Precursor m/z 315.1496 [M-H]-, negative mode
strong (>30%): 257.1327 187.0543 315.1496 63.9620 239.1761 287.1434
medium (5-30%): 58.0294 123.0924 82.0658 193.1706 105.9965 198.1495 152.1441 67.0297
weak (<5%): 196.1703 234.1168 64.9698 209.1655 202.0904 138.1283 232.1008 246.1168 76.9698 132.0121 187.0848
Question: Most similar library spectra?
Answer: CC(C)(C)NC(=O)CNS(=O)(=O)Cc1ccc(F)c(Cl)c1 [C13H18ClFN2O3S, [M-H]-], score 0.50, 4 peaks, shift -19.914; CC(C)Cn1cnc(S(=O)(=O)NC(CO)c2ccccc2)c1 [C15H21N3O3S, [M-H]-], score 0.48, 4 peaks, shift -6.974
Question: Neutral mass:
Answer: 316.1569
Question: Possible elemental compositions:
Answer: C13H24N4O3S (-0.1 ppm), C15H25ClF4 (-3.8 ppm), C15H25ClN2O3 (+4.8 ppm); 16 CHNOPSFCl formulas within 5 ppm
Question: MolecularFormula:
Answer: C13H24N4O3S
Question: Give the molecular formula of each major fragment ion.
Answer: 234.1168 C10H20NO3S-; 152.1441 C10H18N-; 105.9965 C2H4NO2S-; 82.0658 C5H8N-; 67.0297 C3H3N2-; 64.9698 HO2S-; 63.9620 O2S-
Question: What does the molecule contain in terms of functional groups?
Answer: sulfonamide
Question: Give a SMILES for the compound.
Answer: Cn1cc(S(=O)(=O)NC2CCOC(C(CC)CC)C2)nn1
Question: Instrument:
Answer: Orbitrap ID-X
Question: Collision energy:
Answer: NCE 20%
